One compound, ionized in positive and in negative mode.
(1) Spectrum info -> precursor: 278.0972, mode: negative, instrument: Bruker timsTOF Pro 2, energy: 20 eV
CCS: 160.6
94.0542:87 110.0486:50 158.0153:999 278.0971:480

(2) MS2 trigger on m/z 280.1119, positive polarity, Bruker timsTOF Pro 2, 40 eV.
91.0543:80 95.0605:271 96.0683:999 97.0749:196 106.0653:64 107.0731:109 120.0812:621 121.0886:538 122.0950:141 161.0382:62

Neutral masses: 279.1045 from 278.0972 as [M-H]-; 279.1046 from 280.1119 as [M+H]+.
FORMULA: C13H17N3O2S
FRAGMENTS: from the [M+H]+ precursor, 121.0886 C8H11N+, 120.0812 C8H10N+, 107.0731 C7H9N+, 96.0683 C5H8N2+, 95.0605 C5H7N2+
SMILES: Cc1cccc(N(C)S(=O)(=O)c2c(C)n[nH]c2C)c1
